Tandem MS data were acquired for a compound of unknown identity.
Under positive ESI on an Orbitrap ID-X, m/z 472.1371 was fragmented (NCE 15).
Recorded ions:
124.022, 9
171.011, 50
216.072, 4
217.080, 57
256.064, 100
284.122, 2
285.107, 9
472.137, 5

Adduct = [M+H]+
Formula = C23H25N3O4S2
Rdbe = 13
Smiles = COc1ccc(S(=O)(=O)NCCCC(=O)Nc2ccc(Sc3ccc(N)cc3)cc2)cc1
Name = BI-6C9
